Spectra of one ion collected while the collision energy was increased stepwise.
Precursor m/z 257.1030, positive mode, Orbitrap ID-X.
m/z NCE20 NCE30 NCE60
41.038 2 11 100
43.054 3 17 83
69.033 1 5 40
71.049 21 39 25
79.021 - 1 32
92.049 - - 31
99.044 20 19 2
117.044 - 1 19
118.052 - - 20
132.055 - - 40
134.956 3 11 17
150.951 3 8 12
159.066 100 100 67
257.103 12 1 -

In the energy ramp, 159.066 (C8H7N4+) starts as the base peak and 41.038 (C3H5+) ends as it.
1. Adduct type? [M+H]+
2. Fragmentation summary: 159.066 C8H7N4+, 118.052 C7H6N2+, 117.044 C7H5N2+, 71.049 C4H7O+, 69.033 C4H5O+, 43.054 C3H7+, 41.038 C3H5+
3. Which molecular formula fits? C13H12N4O2
4. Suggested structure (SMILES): c1ccc2c(-c3noc(C4CCOC4)n3)n[nH]c2c1
